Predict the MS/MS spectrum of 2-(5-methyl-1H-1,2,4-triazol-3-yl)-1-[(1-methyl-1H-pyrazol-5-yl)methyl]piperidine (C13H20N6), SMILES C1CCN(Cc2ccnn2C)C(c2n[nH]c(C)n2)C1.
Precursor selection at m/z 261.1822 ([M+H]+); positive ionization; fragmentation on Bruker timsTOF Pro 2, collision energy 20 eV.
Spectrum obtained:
Ion at 84.0566, int. 26 [C3H6N3+]
Ion at 84.0821, int. 116 [C5H10N+]
Ion at 95.0614, int. 1000 [C5H7N2+]
Ion at 165.1142, int. 394 [C8H13N4+]
Ion at 178.1094, int. 151
Ion at 178.1344, int. 809 [C10H16N3+]
Ion at 179.1323, int. 145
Ion at 261.1827, int. 758 [C13H21N6+]
